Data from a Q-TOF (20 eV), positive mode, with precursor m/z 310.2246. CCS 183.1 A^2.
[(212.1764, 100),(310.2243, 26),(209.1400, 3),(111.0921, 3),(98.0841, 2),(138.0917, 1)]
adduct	[M+H]+
neutral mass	309.2165
candidate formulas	C12H28FN5O3 (-1.0 ppm), C13H32N3O3P (-2.6 ppm), C15H27N5O2 (+2.7 ppm), C14H31NO6 (+7.1 ppm), C10H25F2N9 (-9.0 ppm); 8 CHNOPSFCl formulas within 10 ppm
formula	C15H27N5O2
groups	amide; tertiary amine; piperazine
smiles	CCc1nnc(CN2CCN(CC(=O)NCC(C)C)CC2)o1
